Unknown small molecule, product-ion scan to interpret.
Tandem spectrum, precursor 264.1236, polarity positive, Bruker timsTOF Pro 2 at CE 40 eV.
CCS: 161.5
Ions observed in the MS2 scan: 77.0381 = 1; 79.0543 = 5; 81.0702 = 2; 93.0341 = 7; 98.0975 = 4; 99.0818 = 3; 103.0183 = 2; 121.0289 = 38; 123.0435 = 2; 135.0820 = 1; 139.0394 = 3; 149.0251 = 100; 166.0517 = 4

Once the [M+H]+ adduct is accounted for, M = 264.1236 - 1.0073 = 263.1163 Da.
15 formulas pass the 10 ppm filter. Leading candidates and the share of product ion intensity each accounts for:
C7H17N7O2S -0.5 ppm, 77%
C14H17NO4 +2.1 ppm, 100%
C15H13N5 -2.9 ppm, 72%
C12H19F2NOS +3.0 ppm, 75%
C12H14FN5O -7.3 ppm, 98%
C14H17NO4 accounts for the largest share of fragment intensity and is selected (+2.1 ppm, RDBE 7).
Given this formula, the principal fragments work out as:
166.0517 C8H8NO3+, loss of C6H10O
149.0251 C8H5O3+, loss of C6H13NO
121.0289 C7H5O2+, loss of C7H13NO2
99.0818 C6H11O+, loss of C8H7NO3
98.0975 C6H12N+, loss of C8H6O4
93.0341 C6H5O+, loss of C8H13NO3
79.0543 C6H7+, loss of C8H11NO4
This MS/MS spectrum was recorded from CC1(C)OCCC1NC(=O)c1ccc(C(=O)O)cc1, which has the formula C14H17NO4.
